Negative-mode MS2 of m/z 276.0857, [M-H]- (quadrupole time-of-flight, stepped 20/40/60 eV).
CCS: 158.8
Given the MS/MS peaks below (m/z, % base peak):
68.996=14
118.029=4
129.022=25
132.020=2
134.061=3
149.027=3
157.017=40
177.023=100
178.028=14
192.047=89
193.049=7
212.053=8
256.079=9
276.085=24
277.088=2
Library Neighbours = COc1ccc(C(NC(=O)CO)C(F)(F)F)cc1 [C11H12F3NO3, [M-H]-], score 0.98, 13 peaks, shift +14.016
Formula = C12H14F3NO3
Groups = amide, alcohol, methoxy, benzene ring, trifluoromethyl
Smiles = COc1ccc(C(NC(=O)C(C)O)C(F)(F)F)cc1
